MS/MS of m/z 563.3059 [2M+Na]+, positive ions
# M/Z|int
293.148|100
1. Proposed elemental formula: C13H22N2O4
2. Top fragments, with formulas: 293.148 C13H22N2NaO4+
3. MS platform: Bruker timsTOF Pro 2
4. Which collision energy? stepped 20/40/60 eV
5. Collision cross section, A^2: 225.1
